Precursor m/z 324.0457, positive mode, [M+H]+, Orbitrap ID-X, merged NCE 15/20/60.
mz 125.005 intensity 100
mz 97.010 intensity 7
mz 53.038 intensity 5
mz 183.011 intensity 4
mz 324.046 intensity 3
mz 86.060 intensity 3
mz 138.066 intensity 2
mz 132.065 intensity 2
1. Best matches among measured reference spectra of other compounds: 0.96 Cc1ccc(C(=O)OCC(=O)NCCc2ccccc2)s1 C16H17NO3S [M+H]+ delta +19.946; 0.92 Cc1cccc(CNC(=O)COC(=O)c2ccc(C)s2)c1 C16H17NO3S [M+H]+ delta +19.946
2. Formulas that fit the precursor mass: C15H14ClNO3S (+0.4 ppm), C13H16ClF2NS2 (+1.1 ppm), C12H9N3O8 (-1.7 ppm), C15H12Cl2FN3 (-2.5 ppm), C10H15Cl2N5OS (+3.1 ppm); 43 CHNOPSFCl formulas within 5 ppm
3. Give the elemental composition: C15H14ClNO3S
4. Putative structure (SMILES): Cc1ccsc1C(=O)OCC(=O)NCc1cccc(Cl)c1
